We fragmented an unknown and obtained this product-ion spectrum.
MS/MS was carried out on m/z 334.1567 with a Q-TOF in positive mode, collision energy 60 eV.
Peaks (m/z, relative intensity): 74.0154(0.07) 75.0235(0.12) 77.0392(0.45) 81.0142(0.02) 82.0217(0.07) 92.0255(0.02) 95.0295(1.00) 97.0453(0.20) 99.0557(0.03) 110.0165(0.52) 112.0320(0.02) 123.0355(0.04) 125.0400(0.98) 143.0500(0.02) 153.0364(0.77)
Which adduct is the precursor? [M+H]+. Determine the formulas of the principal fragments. 153.0364 C8H6FO2+, 125.0400 C7H6FO+, 99.0557 C4H7N2O+, 97.0453 C6H6F+, 95.0295 C6H4F+, 82.0217 C5H3F+, 75.0235 C6H3+. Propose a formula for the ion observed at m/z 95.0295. C6H4F+. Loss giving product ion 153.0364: C9H15N3O. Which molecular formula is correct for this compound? C17H20FN3O3. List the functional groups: amide, methoxy, benzene ring, aryl fluoride. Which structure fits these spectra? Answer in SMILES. COc1cc(C(=O)NC2CCC(Cc3nnc(C)o3)C2)ccc1F.
